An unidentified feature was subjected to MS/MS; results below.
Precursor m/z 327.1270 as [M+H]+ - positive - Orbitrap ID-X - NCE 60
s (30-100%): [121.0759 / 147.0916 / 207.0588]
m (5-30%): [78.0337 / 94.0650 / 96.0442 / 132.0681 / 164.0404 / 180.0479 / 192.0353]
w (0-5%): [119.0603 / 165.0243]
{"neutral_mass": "326.1201", "precursor_ion": "C17H19N4OS+", "fragments": "207.0588 C10H11N2OS+, 192.0353 C9H8N2OS+, 147.0916 C9H11N2+, 121.0759 C7H9N2+, 78.0337 C5H4N+", "formula": "C17H18N4OS", "rdbe": "11", "smiles": "COc1ccc2sc(N3CCN(c4ccccn4)CC3)nc2c1"}
